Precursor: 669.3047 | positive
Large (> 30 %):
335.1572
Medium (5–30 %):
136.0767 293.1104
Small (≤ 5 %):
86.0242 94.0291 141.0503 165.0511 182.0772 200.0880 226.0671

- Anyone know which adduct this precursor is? [2M+H]+
- What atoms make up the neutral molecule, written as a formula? C18H20F2N2O2
- Interpreted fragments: 226.0671 C11H10F2NO2+; 200.0880 C10H12F2NO+
- Substructure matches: amide; alcohol; benzene ring; pyrrolidine; aryl fluoride
- Annotated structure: c1(C2CC(O)CN2C(=O)c2cccn2C(C)C)cc(F)ccc1F
- Which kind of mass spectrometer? Bruker timsTOF Pro 2
- CE: 20/40/60 eV combined
- Collision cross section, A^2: 236.2
